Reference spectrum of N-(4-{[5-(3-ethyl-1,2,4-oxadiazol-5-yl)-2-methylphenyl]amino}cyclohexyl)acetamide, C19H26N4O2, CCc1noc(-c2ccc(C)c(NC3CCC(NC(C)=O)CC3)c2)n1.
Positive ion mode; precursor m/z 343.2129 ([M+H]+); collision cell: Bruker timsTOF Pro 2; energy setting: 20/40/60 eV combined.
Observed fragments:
77.0395:3
79.0550:10
81.0707:25
98.0972:11
106.0659:7
134.0598:8
140.1076:100
143.0730:3
144.0804:5
161.1077:7
172.0738:2
187.0869:3
189.0910:2
204.1138:29
226.0983:2
240.1138:3
242.1295:3
284.1765:10
343.2137:7
CCS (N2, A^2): 181.1
